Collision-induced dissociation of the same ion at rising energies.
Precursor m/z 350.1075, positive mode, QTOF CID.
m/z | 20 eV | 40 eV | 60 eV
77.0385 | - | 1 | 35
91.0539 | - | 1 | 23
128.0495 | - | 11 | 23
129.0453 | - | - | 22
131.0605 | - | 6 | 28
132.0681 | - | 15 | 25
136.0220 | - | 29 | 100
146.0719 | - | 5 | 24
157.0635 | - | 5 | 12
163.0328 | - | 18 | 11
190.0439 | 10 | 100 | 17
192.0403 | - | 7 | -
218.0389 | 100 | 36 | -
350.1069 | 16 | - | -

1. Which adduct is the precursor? [M+H]+
2. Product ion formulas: 190.0439 C9H8N3S+, 163.0328 C8H7N2S+, 146.0719 C8H8N3+, 132.0681 C8H8N2+, 131.0605 C8H7N2+, 129.0453 C8H5N2+, 91.0539 C7H7+, 77.0385 C6H5+
3. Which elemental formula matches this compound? C18H15N5OS
4. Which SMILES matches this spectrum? Cc1ccc(-c2noc(CSc3nncn3-c3ccccc3)n2)cc1
